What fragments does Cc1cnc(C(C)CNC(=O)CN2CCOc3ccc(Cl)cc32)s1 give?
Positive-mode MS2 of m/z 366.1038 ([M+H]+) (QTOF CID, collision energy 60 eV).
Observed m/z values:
mass/charge|intensity
73.012|3
91.055|3
99.000|13
100.022|2
111.000|3
118.066|3
125.016|2
126.012|3
126.995|20
140.054|21
141.011|8
146.061|13
154.006|72
167.014|4
182.037|100
Ion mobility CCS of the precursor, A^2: 176.6
